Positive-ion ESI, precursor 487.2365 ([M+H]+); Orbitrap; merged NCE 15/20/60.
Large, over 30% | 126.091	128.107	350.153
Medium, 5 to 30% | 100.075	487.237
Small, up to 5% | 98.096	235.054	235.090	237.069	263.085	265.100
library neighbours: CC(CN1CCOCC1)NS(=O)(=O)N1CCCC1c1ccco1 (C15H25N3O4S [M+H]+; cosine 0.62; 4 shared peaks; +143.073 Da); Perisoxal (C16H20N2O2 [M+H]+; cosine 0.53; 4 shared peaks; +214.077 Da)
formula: C25H34N4O4S
diagnostic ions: 100.075 = methylene-morpholinium
smiles: COc1ccc(C)cc1NC(=O)CSc1nc(=O)n(CCCN2CCOCC2)c2c1CCCC2
